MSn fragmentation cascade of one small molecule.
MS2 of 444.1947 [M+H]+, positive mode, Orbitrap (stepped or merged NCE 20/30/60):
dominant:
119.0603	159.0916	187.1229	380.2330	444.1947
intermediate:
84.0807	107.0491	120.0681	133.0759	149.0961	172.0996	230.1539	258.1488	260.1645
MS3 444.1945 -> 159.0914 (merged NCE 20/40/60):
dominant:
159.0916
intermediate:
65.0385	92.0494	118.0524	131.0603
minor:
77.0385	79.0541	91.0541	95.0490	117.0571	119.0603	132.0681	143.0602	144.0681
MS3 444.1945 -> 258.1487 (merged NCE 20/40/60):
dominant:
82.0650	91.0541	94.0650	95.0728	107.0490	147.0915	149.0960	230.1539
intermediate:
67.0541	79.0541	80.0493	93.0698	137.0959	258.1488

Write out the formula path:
C23H30N3O4S+ -(C13H19NO4S)-> C10H11N2+
C23H30N3O4S+ -(C7H10N2O2S)-> C16H20NO2+
Formula: C23H29N3O4S
Smiles: CC(C)c1ccc(OCC(=O)N2CCC(N3c4ccccc4N(C)S3(=O)=O)CC2)cc1
